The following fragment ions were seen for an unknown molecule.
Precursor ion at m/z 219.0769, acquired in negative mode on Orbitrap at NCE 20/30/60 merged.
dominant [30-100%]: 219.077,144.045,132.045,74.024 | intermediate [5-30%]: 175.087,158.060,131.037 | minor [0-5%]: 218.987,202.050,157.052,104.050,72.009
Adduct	[M-H]-
Formula	C11H12N2O3
Smiles	NC(Cc1c[nH]c2ccc(O)cc12)C(=O)O
Name	5-hydroxy-L-tryptophan
Reported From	Homo sapiens
